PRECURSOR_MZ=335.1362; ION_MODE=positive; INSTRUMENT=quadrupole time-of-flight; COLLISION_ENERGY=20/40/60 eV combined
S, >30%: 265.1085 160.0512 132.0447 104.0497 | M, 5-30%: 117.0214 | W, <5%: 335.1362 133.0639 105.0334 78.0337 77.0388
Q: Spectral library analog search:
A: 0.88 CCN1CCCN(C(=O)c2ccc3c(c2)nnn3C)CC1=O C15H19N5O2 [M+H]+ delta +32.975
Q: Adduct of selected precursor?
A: [M+H]+
Q: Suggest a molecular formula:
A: C16H14N8O
Q: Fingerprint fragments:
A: 105.0334 = benzoyl, 77.0388 = phenyl
Q: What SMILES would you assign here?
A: Cn1nnc2cc(C(=O)Nc3ccc(Cc4nnn[nH]4)cc3)ccc21
